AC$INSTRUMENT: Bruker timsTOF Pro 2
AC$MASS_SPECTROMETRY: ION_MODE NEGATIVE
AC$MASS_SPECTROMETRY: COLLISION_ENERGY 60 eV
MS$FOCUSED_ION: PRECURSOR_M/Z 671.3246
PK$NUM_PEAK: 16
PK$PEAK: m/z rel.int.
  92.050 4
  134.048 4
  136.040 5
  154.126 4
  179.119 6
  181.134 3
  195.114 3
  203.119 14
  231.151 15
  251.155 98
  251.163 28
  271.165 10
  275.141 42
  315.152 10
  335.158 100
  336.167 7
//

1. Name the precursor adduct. [2M-H]-
2. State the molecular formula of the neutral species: C15H23F3N2O3
3. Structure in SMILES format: O=C(CN1CC(C(=O)O)C(C(F)(F)F)C1)NCC1CCCCC1
